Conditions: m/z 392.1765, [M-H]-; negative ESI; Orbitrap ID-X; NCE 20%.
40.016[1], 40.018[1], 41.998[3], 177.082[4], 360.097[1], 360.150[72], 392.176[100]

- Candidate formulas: C18H24F5N3O (-0.5 ppm), C23H24FN3O2 (-3.8 ppm), C11H30ClFN7O3P (+4.4 ppm); 38 CHNOPSFCl formulas within 5 ppm
- What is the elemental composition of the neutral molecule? C23H24FN3O2
- Annotated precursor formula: C23H23FN3O2-
- Identify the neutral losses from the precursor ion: CH4O (methanol) to 360.150
- Hallmark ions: 41.998 = cyanate
- Enter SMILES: C(Cc1c[nH]c2ccc(F)cc12)NC(=O)Cc1cn(CCOC)c2ccccc12
